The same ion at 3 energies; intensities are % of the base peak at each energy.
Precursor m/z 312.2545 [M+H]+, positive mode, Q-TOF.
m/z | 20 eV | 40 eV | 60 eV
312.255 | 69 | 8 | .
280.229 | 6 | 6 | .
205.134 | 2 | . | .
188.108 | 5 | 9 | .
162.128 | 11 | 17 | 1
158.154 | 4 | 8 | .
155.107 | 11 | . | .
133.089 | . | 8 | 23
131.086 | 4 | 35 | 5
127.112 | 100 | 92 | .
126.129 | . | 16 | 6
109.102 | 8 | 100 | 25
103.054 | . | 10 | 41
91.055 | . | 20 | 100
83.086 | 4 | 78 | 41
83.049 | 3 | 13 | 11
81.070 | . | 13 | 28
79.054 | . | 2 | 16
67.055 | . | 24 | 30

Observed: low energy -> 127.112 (C8H15O+) base peak; high energy -> 91.055 (C7H7+) base peak.
Fragments: 162.128 C11H16N+, 155.107 C9H15O2+, 133.089 C9H11N+, 127.112 C8H15O+, 126.129 C8H16N+, 109.102 C8H13+, 91.055 C7H7+, 83.086 C6H11+
Formula: C18H33NO3
Smiles: COCCC1CCCCN(C(=O)C(C)(C)C2CCOCC2)C1
